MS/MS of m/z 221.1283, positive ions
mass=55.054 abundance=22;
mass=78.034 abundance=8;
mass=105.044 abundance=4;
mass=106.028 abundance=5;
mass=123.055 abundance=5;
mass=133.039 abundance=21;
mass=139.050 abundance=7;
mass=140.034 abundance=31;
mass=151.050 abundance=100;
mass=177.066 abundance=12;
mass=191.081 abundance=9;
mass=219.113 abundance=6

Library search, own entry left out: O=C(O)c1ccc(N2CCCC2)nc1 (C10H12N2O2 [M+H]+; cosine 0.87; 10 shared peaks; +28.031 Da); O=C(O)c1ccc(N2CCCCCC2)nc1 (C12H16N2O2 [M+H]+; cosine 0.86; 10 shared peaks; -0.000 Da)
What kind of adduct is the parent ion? [M+H]+
Possible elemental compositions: C12H16N2O2 (-0.7 ppm), C7H17ClN6 (+3.2 ppm)
Give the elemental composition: C12H16N2O2
Assign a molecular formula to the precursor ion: C12H17N2O2+
Major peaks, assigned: 191.081 C10H11N2O2+, 177.066 C9H9N2O2+, 151.050 C7H7N2O2+, 139.050 C6H7N2O2+, 133.039 C7H5N2O+, 106.028 C6H4NO+, 78.034 C5H4N+, 55.054 C4H7+
Calculate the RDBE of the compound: 6
Assigned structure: CC1CCN(c2ccc(C(=O)O)cn2)CC1
MS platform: Orbitrap ID-X
Which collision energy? 60% (normalized)
